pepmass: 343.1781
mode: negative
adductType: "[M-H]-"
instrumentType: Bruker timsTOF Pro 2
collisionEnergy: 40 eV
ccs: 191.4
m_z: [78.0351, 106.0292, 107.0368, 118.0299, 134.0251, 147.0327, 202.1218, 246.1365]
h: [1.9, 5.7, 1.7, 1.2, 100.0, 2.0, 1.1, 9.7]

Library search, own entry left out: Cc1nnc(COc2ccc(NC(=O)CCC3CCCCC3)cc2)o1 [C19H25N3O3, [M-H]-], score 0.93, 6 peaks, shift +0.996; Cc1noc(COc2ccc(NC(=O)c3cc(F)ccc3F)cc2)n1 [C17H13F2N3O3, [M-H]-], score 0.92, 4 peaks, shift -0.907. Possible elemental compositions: C18H24N4O3 (+1.6 ppm), C15H31ClF2N2S (-3.1 ppm), C15H28ClF3N2O (+3.3 ppm), C13H25ClN8O (+4.0 ppm), C10H29ClN8OS (-5.8 ppm); 43 CHNOPSFCl formulas within 10 ppm. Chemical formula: C18H24N4O3. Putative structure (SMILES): C1CNCCC1CCC(=O)Nc1ccc(OCc2nc(C)no2)cc1.
